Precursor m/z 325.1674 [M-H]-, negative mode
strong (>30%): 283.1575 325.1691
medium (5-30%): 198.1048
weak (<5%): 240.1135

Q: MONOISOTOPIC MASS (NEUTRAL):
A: 326.1743
Q: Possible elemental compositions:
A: C18H22N4O2 (+1.2 ppm), C14H27FO7 (+1.8 ppm), C15H26N4O2S (-9.1 ppm), C14H18N10 (+9.5 ppm); 34 CHNOPSFCl formulas within 10 ppm
Q: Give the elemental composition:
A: C18H22N4O2
Q: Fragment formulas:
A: 283.1575 C16H19N4O-, 240.1135 C14H14N3O-, 198.1048 C12H12N3-
Q: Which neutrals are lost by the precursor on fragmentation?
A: C2H2O (ketene) to 283.1575
Q: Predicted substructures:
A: amide; benzene ring; pyridine
Q: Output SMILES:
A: CCCNC(=O)c1ccc(NCc2cccc(NC(C)=O)c2)nc1
Q: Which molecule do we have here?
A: 6-{[(3-acetamidophenyl)methyl]amino}-N-propylpyridine-3-carboxamide
Q: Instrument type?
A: Bruker timsTOF Pro 2
Q: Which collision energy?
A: 20 eV
Q: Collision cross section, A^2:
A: 176.7
